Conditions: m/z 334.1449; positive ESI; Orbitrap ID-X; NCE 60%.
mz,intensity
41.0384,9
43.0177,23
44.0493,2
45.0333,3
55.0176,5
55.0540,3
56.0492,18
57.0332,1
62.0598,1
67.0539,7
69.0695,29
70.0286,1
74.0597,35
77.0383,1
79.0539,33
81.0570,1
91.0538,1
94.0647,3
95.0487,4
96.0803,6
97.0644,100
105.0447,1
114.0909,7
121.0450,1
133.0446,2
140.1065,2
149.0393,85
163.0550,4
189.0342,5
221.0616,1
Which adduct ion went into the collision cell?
[M+H]+
What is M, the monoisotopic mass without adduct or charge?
333.1376
Elemental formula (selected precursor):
C18H21FNO4+
Which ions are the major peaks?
149.0393 C9H6FO+; 97.0644 C6H9O+; 79.0539 C6H7+; 74.0597 C3H8NO+; 69.0695 C5H9+; 56.0492 C3H6N+; 43.0177 C2H3O+; 41.0384 C3H5+
How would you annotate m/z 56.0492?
C3H6N+
Going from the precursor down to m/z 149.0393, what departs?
C9H15NO3
What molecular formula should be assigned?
C18H20FNO4
Calc. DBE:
9
Q: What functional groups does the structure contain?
amide, benzene ring, morpholine, furan, aryl fluoride
Proposed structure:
O=C(Cc1coc2cc(F)ccc12)N1CCOC2(CCCOC2)C1
